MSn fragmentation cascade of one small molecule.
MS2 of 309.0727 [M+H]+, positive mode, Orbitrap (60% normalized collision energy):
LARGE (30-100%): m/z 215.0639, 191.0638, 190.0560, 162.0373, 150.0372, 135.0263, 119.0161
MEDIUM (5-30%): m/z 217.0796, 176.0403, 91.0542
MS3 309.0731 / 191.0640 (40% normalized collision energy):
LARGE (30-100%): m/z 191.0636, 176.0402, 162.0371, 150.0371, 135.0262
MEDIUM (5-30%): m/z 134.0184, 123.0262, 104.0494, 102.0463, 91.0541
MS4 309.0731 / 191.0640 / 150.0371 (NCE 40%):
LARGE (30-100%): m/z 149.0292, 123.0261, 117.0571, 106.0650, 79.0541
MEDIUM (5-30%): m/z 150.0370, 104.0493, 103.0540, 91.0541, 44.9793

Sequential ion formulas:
C14H17N2O2S2+, minus C4H6O2S gives C10H11N2S+, minus C2H3N gives C8H8NS+
Neutral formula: C14H16N2O2S2. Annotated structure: CN(c1nc(-c2ccccc2)cs1)C1CCS(=O)(=O)C1.
